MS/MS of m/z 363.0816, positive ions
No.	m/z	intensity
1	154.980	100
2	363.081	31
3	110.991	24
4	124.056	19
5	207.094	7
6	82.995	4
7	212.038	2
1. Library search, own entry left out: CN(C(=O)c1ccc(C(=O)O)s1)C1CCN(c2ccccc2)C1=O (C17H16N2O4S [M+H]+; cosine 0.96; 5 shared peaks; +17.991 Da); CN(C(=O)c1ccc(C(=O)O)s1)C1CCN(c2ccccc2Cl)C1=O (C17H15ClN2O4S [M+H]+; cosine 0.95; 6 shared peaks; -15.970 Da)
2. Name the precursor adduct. [M+H]+
3. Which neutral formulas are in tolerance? C17H15FN2O4S (+1.8 ppm), C13H24Cl2O5S (+6.0 ppm), C12H24ClO6PS (+6.5 ppm), C23H10F4 (+6.8 ppm); 143 CHNOPSFCl formulas within 10 ppm
4. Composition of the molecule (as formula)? C17H15FN2O4S
5. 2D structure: c1cc(C(=O)N(C)C2CCN(c3ccccc3F)C2=O)sc1C(=O)O
6. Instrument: Bruker timsTOF Pro 2
7. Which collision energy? 20/40/60 eV combined
8. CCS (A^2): 181.9
